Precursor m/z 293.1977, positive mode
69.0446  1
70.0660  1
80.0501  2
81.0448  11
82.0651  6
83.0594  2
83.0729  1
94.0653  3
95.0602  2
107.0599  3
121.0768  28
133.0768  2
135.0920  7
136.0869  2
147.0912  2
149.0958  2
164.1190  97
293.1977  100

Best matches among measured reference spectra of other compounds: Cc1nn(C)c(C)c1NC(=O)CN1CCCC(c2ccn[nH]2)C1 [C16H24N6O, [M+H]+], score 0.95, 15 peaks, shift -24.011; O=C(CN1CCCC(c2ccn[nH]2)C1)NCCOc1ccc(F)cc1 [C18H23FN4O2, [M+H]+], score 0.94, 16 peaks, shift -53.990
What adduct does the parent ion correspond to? [M+H]+
Formula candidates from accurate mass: C15H24N4O2 (+1.7 ppm), C12H25FN4O3 (-2.2 ppm), C14H29ClN2O2 (-4.6 ppm), C10H25ClN8 (+4.6 ppm), C12H28N4O2S (-9.8 ppm); 10 CHNOPSFCl formulas within 10 ppm
What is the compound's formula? C15H24N4O2
Annotate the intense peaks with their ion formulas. 164.1190 C9H14N3+, 135.0920 C8H11N2+, 121.0768 C7H9N2+, 82.0651 C5H8N+, 81.0448 C4H5N2+
Going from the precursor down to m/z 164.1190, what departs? C6H11NO2
Rings/DBs: 6
Identify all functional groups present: amide, tertiary amine, piperidine, pyrazole
Any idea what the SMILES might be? O=C(CN1CCCC(c2ccn[nH]2)C1)NCC1CCOC1
MS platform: Bruker timsTOF Pro 2
Collision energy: 20/40/60 eV combined
Collision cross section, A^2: 173.1
